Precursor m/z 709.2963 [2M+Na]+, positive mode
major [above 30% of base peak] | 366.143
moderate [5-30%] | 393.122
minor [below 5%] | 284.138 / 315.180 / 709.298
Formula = C18H21N3O4
Smiles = COc1cc(OC)cc(N2CCC(NC(=O)c3cc[nH]c3C)C2=O)c1
Name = N-[1-(3,5-dimethoxyphenyl)-2-oxopyrrolidin-3-yl]-2-methyl-1H-pyrrole-3-carboxamide
Instrument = Bruker timsTOF Pro 2
Collision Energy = 20/40/60 eV combined
Ccs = 263.7
